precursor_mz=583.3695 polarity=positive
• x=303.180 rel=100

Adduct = [2M+Na]+
Neutral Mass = 280.1899
Formula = C14H24N4O2
Fragments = 303.180 C14H24N4NaO2+
Instrument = Bruker timsTOF Pro 2
Collision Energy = 40 eV
Ccs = 221.4
